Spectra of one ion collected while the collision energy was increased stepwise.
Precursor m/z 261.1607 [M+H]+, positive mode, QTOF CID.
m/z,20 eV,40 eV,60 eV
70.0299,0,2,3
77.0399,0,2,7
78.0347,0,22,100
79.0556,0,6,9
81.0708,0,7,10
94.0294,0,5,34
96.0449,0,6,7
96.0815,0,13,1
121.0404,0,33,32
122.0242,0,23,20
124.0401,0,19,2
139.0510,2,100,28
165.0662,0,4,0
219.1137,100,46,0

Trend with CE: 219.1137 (C12H15N2O2+) dominant early, 78.0347 (C5H4N+) dominant late.
Give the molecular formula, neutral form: C15H20N2O2. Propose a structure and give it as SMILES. CC(C)Oc1ccc(C(=O)NC2CC=CCC2)cn1. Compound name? N-(cyclohex-3-en-1-yl)-6-(propan-2-yloxy)pyridine-3-carboxamide.
